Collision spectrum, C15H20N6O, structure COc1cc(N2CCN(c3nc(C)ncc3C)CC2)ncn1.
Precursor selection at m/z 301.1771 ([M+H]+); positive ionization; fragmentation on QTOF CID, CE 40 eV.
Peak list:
82.0661;5
83.0612;4
96.0448;8
107.0609;9
109.0764;39
111.0557;13
123.0922;9
137.0715;67
150.1032;63
152.0825;10
176.1191;9
178.0980;100
CCS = 173.4
